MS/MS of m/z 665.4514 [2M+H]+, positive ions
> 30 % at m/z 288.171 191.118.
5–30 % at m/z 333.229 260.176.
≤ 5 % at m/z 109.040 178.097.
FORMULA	C18H28N4O2
FRAGMENTS	333.229 C18H29N4O2+; 288.171 C16H22N3O2+; 191.118 C11H15N2O+
SMILES	Cc1c(C(=O)N2CCCC2C(=O)N(C)C)cnn1C1CCCCC1
NAME	1-(1-cyclohexyl-5-methyl-1H-pyrazole-4-carbonyl)-N,N-dimethylpyrrolidine-2-carboxamide
INSTRUMENT	Bruker timsTOF Pro 2
COLLISION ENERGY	20/40/60 eV combined
CCS	260.5
